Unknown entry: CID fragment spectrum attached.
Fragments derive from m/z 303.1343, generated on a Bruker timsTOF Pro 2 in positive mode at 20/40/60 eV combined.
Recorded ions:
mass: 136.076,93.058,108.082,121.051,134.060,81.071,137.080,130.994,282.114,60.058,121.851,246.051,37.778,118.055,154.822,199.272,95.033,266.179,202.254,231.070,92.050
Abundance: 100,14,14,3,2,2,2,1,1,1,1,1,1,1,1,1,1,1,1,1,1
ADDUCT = [M+H]+
FORMULA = C16H18N2O4
SMILES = CC(C)c1[nH]ccc1C(=O)N1CCc2occc2C1C(=O)O
NAME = 5-[2-(propan-2-yl)-1H-pyrrole-3-carbonyl]-4H,5H,6H,7H-furo[3,2-c]pyridine-4-carboxylic acid
